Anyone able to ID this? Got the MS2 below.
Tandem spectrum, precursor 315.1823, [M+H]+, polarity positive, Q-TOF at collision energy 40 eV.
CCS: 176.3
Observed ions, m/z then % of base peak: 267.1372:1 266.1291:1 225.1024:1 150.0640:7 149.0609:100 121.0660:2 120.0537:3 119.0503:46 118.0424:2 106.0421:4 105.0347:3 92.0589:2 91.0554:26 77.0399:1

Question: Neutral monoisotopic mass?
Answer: 314.1743
Question: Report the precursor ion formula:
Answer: C17H23N4O2+
Question: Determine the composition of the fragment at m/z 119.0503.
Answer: C8H7O+
Question: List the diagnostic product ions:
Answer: 105.0347 = benzoyl; 91.0554 = benzyl/tropylium
Question: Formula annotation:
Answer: C17H22N4O2
Question: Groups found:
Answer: amide; methoxy; primary amine; benzene ring; imidazole
Question: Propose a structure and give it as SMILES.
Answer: c1c(CN)ccc(OC)c1C(=O)N1CCc2c(ncn2CC)C1
